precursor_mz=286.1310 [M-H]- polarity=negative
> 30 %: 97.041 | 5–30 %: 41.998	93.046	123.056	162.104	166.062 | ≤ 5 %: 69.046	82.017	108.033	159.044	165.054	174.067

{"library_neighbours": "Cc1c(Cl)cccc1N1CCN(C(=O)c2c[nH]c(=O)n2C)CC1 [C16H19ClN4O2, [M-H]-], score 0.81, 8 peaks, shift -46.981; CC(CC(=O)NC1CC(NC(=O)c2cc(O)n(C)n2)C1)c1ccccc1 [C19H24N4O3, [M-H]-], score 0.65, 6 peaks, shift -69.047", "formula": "C14H17N5O2", "rdbe": "9", "groups": "amide; pyridine; piperazine; imidazole", "smiles": "Cn1c(C(=O)N2CCN(c3ccncc3)CC2)c[nH]c1=O", "instrument": "Orbitrap ID-X", "collision_energy": "NCE 45%"}
